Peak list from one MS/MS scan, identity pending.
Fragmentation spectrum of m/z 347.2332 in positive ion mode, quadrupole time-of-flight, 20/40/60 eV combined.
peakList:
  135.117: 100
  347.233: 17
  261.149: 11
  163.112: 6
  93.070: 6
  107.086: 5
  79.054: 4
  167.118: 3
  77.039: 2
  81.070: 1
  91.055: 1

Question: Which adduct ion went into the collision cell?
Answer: [M+H]+
Question: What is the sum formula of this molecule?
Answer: C20H30N2O3
Question: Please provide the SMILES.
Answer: C1CN(C(=O)C23CC4CC(CC(C4)C2)C3)CCN1C(=O)C1(O)CCC1
Question: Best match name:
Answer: 1-[4-(adamantane-1-carbonyl)piperazine-1-carbonyl]cyclobutan-1-ol
